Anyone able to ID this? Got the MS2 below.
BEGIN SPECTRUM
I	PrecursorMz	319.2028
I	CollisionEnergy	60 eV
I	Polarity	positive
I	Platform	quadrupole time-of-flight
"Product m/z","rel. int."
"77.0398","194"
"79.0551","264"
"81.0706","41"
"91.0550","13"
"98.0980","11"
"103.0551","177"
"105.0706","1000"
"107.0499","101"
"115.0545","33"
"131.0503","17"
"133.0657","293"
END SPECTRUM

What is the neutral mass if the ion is [M+H]+? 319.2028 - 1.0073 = 318.1955 Da.
19 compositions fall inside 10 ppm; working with C18H26N2O3 (+3.7 ppm; RDBE 7).
Main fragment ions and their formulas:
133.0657 C9H9O+, loss of C9H18N2O2
115.0545 C9H7+, loss of C9H20N2O3
107.0499 C7H7O+, loss of C11H20N2O2
105.0706 C8H9+, loss of C10H18N2O3
103.0551 C8H7+, loss of C10H20N2O3
81.0706 C6H9+, loss of C12H18N2O3
79.0551 C6H7+, loss of C12H20N2O3
77.0398 C6H5+, loss of C12H22N2O3; phenyl
Output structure CCOC1CC(CCNC(=O)NC2COc3ccccc3C2)C1, formula C18H26N2O3.
